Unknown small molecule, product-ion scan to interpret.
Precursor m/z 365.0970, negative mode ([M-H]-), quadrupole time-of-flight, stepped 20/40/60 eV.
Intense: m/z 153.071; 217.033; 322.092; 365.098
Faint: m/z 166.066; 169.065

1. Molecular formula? C20H18N2O3S
2. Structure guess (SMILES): NC(=O)C(NS(=O)(=O)c1ccccc1-c1ccccc1)c1ccccc1
